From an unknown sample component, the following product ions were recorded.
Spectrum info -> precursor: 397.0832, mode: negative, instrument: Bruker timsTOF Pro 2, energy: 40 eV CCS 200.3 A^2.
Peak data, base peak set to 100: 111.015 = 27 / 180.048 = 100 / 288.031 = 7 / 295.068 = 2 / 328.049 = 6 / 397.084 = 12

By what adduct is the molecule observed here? [M-H]-
Computed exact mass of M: 398.0912
Looking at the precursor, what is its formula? C18H16F3N2O3S-
Identify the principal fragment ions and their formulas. 111.015 C5H5NS-
Which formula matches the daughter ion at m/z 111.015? C5H5NS-
m/z 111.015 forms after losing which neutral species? C13H11F3NO3
Give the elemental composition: C18H17F3N2O3S
How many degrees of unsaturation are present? 10
Functional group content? amide, benzene ring, thiophene, trifluoromethyl
Propose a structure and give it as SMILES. Cc1cc(NC(=O)C2CC2)sc1C(=O)NCc1ccc(OC(F)(F)F)cc1
